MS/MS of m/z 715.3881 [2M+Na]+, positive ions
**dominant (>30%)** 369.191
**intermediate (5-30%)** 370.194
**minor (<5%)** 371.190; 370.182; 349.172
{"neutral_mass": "346.2005", "formula": "C18H26N4O3", "instrument": "Bruker timsTOF Pro 2", "collision_energy": "20 eV", "ccs": "258.1"}
